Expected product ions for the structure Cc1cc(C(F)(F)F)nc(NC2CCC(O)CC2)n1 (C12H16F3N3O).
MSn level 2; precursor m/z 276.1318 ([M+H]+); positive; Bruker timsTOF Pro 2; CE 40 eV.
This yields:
#mass/charge	RelativeIntensity	Annotation
77.039	2.3	C6H5+
79.055	13.5	C6H7+
81.070	27.5	C6H9+
108.056	12.8
116.032	2.5
131.042	21.5
158.053	96.6
178.059	100.0	C6H7F3N3+
216.074	3.1	C9H9F3N3+
